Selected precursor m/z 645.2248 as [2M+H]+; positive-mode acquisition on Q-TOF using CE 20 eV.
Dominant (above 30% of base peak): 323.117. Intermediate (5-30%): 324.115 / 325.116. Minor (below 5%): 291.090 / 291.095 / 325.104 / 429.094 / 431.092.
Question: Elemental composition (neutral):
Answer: C14H18N4O3S
Question: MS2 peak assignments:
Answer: 323.117 C14H19N4O3S+
